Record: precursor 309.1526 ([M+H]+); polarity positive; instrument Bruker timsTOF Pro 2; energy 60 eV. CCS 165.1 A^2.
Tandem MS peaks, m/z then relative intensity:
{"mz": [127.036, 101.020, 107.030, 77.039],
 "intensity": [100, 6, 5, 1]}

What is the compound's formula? C15H18F2N4O. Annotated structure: CN(C)c1noc(CN(Cc2ccc(F)cc2F)C2CC2)n1.
